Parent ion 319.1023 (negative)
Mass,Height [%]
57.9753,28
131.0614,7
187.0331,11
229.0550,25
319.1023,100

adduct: [M-H]-
candidate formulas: C18H16N4S (0.0 ppm), C10H12N10O3 (+0.6 ppm), C7H16ClF3N8O (+2.5 ppm), C17H20O4S (+4.2 ppm); 30 CHNOPSFCl formulas within 5 ppm
formula: C18H16N4S
fragments: 229.0550 C11H9N4S-
smiles: Cc1cccc(Nc2ncnc3c2sc2c(C)cc(C)nc23)c1
instrument: Orbitrap ID-X
collision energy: NCE 60%
